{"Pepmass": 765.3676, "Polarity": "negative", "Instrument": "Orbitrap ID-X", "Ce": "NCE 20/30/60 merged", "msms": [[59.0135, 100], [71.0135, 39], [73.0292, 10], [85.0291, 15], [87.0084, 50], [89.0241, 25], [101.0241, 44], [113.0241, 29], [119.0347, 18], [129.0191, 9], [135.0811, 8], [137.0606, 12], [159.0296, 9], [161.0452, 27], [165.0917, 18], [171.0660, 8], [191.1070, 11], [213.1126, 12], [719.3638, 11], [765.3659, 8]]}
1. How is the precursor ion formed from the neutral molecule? [M+HCOO]-
2. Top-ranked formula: C38H56O13
3. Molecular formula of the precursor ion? C39H57O15-
4. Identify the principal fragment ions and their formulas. 101.0241 C4H5O3-, 87.0084 C3H3O3-, 59.0135 C2H3O2-
5. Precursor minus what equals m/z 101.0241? C35H52O12
6. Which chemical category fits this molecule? Steroidal glycosides
7. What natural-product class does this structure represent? Terpenoids / Triterpenoids / Cucurbitane triterpenoids
8. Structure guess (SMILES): CC(=O)OC(C)(C)C=CC(=O)C(C)(O)C1C(O)CC2(C)C3CC=C4C(CC(OC5OC(CO)C(O)C(O)C5O)C(=O)C4(C)C)C3(C)C(=O)CC12C
9. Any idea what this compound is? Arvenin I
